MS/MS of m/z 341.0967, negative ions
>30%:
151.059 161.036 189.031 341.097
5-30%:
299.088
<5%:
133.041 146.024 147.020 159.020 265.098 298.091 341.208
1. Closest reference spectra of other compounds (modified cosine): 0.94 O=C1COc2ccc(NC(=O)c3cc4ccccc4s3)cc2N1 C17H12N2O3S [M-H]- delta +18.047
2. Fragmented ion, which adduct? [M-H]-
3. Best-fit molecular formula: C18H18N2O3S
4. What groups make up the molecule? amide, lactam, benzene ring, thiophene
5. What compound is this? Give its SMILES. O=C1COc2ccc(NC(=O)c3cc4c(s3)CCCCC4)cc2N1
6. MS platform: Bruker timsTOF Pro 2
7. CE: 20/40/60 eV combined
8. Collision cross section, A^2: 189.5
